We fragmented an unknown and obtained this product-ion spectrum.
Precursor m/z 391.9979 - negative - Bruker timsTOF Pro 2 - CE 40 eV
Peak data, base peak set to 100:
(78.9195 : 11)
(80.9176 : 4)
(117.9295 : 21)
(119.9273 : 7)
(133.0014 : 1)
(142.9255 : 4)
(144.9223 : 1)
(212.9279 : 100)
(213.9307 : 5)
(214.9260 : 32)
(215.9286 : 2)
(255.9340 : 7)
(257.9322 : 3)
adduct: [M-H]-
neutral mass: 393.0048
precursor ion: C12H10BrF3N5O2-
fragments: 255.9340 C5H2BrF3N3O-; 212.9279 C4HBrF3N2-; 142.9255 C3BrN2-; 78.9195 Br-
diagnostic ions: 78.9195 = bromide
formula: C12H11BrF3N5O2
rdbe: 8
groups: amide; pyrazole; trifluoromethyl; aryl bromide
smiles: Cc1noc(CC2(NC(=O)c3n[nH]c(C(F)(F)F)c3Br)CC2)n1
name: 4-bromo-N-{1-[(3-methyl-1,2,4-oxadiazol-5-yl)methyl]cyclopropyl}-5-(trifluoromethyl)-1H-pyrazole-3-carboxamide
